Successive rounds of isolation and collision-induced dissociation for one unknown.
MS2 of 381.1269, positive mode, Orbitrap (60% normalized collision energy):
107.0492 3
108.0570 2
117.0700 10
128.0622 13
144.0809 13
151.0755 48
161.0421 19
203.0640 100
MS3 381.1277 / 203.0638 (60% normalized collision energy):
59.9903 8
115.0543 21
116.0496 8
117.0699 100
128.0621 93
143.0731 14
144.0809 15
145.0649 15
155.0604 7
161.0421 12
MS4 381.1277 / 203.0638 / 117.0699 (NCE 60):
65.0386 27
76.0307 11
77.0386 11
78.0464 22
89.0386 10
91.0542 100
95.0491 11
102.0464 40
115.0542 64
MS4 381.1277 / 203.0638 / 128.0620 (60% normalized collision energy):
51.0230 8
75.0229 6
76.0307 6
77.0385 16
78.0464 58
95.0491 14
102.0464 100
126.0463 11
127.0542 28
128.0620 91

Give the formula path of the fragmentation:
C21H21N2O3S+, minus C10H10O3 gives C11H11N2S+, minus C2H2N2S gives C9H9+
Q: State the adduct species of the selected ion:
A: [M+H]+
Q: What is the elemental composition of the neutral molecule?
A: C21H20N2O3S
Q: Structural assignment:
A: COc1ccc(CC(=O)Nc2nc3c(s2)CCc2ccccc2-3)cc1OC
